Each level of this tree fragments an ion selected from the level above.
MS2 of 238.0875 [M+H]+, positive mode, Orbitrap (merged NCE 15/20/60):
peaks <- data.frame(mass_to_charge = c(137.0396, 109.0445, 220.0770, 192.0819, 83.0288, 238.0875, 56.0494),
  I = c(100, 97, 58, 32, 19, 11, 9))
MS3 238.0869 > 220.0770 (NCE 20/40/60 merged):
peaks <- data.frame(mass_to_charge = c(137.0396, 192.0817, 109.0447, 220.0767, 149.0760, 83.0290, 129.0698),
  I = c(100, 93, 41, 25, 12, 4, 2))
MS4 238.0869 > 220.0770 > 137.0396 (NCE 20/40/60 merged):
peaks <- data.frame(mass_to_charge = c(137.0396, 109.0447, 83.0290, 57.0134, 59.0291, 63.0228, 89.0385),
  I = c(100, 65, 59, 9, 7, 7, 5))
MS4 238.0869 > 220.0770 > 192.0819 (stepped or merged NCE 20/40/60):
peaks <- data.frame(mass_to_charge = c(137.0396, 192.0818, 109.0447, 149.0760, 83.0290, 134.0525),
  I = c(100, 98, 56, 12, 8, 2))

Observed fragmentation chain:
C12H13FNO3+ -(H2O)-> C12H11FNO2+ -(C4H5NO)-> C8H6FO+
C12H13FNO3+ -(H2O)-> C12H11FNO2+ -(CO)-> C11H11FNO+
Composition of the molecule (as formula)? C12H12FNO3. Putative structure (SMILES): Cc1ccc(F)c(C(=O)NC2(C(=O)O)CC2)c1.
